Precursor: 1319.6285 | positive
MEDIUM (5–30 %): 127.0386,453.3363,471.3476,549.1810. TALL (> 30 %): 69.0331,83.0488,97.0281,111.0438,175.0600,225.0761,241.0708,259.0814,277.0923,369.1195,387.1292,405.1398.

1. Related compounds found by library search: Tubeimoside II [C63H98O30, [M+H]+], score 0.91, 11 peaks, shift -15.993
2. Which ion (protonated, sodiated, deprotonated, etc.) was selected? [M+H]+
3. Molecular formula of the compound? C63H98O29
4. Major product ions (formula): 405.1398 C17H25O11+, 277.0923 C11H17O8+, 175.0600 C7H11O5+, 111.0438 C6H7O2+, 69.0331 C4H5O+
5. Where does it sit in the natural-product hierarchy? Terpenoids / Triterpenoids
6. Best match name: Tubeimoside 1
7. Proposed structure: CC1OC(OC2C(OC(=O)C34C=CC5(C)C(=CCC6C7(C)CC(O)C(OC8OC(CO)C(O)C(O)C8OC8OCC(OC(=O)CC(C)(O)CC(=O)O)C(O)C8O)C(C)(C)C7CCC65C)C3CC(C)(C)CC4)OCC(O)C2OC2OCC(O)C(O)C2O)C(O)C(O)C1O
8. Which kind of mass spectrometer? Orbitrap ID-X
9. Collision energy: merged NCE 15/20/60
